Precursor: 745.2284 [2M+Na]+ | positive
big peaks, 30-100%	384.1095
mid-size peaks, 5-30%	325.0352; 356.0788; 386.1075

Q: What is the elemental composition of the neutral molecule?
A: C18H20ClN3O3
Q: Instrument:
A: Bruker timsTOF Pro 2
Q: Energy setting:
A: 60 eV
Q: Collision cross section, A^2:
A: 283.8
